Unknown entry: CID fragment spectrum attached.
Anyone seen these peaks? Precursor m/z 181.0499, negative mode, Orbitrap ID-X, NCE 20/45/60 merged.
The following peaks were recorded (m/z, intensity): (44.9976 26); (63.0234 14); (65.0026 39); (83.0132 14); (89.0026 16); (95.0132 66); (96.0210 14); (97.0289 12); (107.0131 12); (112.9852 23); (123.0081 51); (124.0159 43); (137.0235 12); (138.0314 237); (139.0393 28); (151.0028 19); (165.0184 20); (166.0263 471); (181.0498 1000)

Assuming [M-H]-, subtracting the adduct gives 181.0499 + 1.0073 = 182.0572 Da for the neutral.
Even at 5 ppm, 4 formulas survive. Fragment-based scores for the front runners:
C4H11ClN4O2 +0.7 ppm, 2%
C7H12F2OS -2.8 ppm, 79%
C10H11FS +3.4 ppm, 1%
C9H10O4 -4.0 ppm, 98%
C7H12F2OS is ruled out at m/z 95.0132, a fragment that C9H10O4 explains as C5H3O2-.
Going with C9H10O4 here - most fragments fit it, -4.0 ppm off, RDBE 5.
Interpreting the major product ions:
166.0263 C8H6O4-, loss of a methyl radical (CH3)
138.0314 C7H6O3-, loss of C2H3O
124.0159 C6H4O3-, loss of C3H5O
123.0081 C6H3O3-, loss of C3H6O
95.0132 C5H3O2-, loss of C4H6O2
Which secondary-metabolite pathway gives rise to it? Polyketides > Phloroglucinols > Acyl phloroglucinols
Where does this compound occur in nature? Tanacetum densum, Artemisia oliveriana, Artemisia barrelieri
Identity: 1-(2,4-Dihydroxy-6-methoxyphenyl)ethan-1-one, C9H10O4, structure COc1cc(O)cc(O)c1C(C)=O.
